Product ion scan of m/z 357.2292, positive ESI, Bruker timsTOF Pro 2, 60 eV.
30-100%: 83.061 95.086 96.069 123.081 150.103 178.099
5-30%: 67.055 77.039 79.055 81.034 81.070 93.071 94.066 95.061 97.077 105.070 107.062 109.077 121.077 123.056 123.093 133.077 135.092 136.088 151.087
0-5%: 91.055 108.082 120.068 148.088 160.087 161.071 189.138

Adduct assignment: [M+H]+. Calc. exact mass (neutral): 356.2212. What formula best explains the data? C20H28N4O2. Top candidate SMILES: Cn1ccnc1C1C(NC(=O)C=C2CCCCC2)CCC(=O)N1C1CC1.
